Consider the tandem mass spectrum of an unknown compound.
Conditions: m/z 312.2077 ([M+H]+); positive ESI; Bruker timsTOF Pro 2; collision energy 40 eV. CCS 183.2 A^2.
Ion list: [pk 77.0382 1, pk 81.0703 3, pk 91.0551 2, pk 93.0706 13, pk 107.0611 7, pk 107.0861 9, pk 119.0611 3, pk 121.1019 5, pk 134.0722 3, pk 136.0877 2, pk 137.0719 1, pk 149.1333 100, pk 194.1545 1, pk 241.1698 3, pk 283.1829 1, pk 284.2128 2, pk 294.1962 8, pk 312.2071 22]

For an [M+H]+ ion, the uncharged species has mass 312.2077 - 1.0073 = 311.2004 Da.
Filtering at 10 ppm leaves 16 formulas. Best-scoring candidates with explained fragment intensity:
C16H26FN3O2 -1.5 ppm, 94%
C19H25N3O +2.1 ppm, 100%
C12H22FN9 +7.1 ppm, 92%
Assigned: C19H25N3O; ppm error +2.1; rings + double bonds 9.
Annotated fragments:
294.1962 C19H24N3+, loss of water (H2O)
149.1333 C11H17+, loss of C8H9N3O
121.1019 C9H13+, loss of C10H13N3O
119.0611 C7H7N2+, loss of C12H19NO
107.0861 C8H11+, loss of C11H15N3O
107.0611 C6H7N2+, loss of C13H19NO
93.0706 C7H9+, loss of C12H17N3O
So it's CC12CC3CC(C1)CC(C(=O)N1CCc4ncncc4C1)(C3)C2, which fits C19H25N3O.
